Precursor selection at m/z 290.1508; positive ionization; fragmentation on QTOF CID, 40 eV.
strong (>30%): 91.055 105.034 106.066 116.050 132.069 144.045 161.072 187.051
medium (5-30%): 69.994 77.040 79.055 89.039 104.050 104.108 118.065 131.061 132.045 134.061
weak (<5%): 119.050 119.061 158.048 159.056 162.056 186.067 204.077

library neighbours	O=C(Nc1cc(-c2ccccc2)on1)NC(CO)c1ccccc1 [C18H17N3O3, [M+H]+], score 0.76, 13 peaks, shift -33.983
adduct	[M+H]+
neutral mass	289.1426
formula	C15H19N3O3
fragments	187.051 C10H7N2O2+, 161.072 C9H9N2O+, 144.045 C9H6NO+, 132.069 C8H8N2+, 118.065 C8H8N+, 116.050 C8H6N+, 79.055 C6H7+, 77.040 C6H5+
diagnostic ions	77.040 = phenyl
smiles	CCC(CCO)NC(=O)Nc1cc(-c2ccccc2)on1
